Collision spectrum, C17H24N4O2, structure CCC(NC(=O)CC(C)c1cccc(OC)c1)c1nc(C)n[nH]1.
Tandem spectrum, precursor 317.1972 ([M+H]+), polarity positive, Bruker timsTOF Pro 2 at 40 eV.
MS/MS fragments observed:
mz,intensity,formula
124.087,999,C6H10N3+
135.081,452,C9H11O+
105.070,83,C8H9+
96.056,73,C4H6N3+
84.056,65,C3H6N3+
121.065,37,C8H9O+
141.114,21,C6H13N4+
120.057,20,C6H6N3+
CCS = 172.3
